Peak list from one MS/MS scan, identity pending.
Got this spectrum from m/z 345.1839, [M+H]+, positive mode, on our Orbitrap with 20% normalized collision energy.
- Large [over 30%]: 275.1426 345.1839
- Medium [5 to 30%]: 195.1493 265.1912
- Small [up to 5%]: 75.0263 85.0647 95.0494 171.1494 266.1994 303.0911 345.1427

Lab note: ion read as [M+H]+, so M = 345.1839 - 1.0073 = 344.1766 Da.
5 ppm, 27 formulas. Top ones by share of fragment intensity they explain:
C16H28N2O4S -1.0 ppm, 97%
C9H28N8O2S2 -3.0 ppm, 86%
C9H25FN8O3S +3.5 ppm, 96%
Most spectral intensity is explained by C16H28N2O4S; it sits at -1.0 ppm with RDBE 4.
Main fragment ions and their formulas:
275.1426 C12H23N2O3S+, loss of C4H6O
265.1912 C15H25N2O2+, loss of CH4O2S
195.1493 C11H19N2O+, loss of C5H10O3S
Rough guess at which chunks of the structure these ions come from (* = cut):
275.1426 *N1CCCN(C(=O)C2(S(C)(=O)=O)CCCC2)CC1
265.1912 *C1(C(=O)N2CCCN(C(=O)C(C)C)CC2)CCCC1
195.1493 *N1CCCN(C(=O)C2(*)CCCC2)CC1
Formula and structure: C16H28N2O4S; CC(C)C(=O)N1CCCN(C(=O)C2(S(C)(=O)=O)CCCC2)CC1
